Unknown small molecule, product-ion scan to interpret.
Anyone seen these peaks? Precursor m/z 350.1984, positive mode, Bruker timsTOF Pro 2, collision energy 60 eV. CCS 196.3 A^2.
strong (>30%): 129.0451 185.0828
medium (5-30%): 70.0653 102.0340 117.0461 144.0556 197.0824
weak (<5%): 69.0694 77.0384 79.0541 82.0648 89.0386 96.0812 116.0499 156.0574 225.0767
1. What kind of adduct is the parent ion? [M+H]+
2. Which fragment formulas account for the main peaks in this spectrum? 197.0824 C11H9N4+; 185.0828 C10H9N4+; 116.0499 C8H6N+; 102.0340 C7H4N+; 70.0653 C4H8N+
3. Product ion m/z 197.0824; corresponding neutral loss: C9H15NO
4. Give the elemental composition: C20H23N5O
5. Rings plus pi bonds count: 12
6. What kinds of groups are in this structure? amide; nitrile; benzene ring
7. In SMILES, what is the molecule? C1(N(C(=O)Cn2c(C)nnc2-c2cccc(C#N)c2)C(C)C2CC2)CC1
8. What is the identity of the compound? 2-[3-(3-cyanophenyl)-5-methyl-4H-1,2,4-triazol-4-yl]-N-cyclopropyl-N-(1-cyclopropylethyl)acetamide
